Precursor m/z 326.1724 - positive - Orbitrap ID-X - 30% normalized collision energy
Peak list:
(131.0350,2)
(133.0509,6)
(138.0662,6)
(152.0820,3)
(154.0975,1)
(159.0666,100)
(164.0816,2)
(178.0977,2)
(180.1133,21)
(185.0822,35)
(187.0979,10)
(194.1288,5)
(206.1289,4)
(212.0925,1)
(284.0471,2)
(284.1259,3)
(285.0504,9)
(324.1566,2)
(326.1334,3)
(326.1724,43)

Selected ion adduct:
[M+H]+
Empirical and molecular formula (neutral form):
C16H19N7O
Structure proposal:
Cn1nc(C2CCN(c3nccc(C#N)n3)CC2)n(C2CC2)c1=O
Structure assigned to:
2-[4-(4-cyclopropyl-1-methyl-5-oxo-4,5-dihydro-1H-1,2,4-triazol-3-yl)piperidin-1-yl]pyrimidine-4-carbonitrile
